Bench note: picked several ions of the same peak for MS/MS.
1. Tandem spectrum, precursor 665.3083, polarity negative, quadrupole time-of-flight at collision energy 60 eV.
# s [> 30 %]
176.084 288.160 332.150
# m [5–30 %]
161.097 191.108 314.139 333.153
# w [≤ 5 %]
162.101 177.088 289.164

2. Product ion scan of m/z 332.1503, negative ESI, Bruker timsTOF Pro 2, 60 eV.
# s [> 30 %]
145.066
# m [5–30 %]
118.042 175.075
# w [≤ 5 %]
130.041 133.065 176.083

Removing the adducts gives 333.1578 from 665.3083 as [2M-H]-; 333.1576 from 332.1503 as [M-H]-.
Formula:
C18H23NO5
What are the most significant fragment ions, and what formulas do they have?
from the [M-H]- precursor, 175.075 C11H11O2-, 145.066 C10H9O-, 118.042 C8H6O-
Compound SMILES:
COc1ccc(C2(CNC(=O)C3CC3C(=O)O)CCOCC2)cc1
